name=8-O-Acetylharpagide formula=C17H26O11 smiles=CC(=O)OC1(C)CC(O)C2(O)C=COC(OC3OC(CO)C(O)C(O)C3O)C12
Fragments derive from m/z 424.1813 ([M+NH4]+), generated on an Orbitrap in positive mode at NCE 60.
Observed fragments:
43.018 5
55.018 3
67.054 2
77.038 4
79.054 9
81.033 7
85.028 3
91.054 28
93.070 100
95.049 16
95.085 3
103.054 4
107.049 8
121.065 64
131.049 4
139.075 3
149.060 55
167.070 5
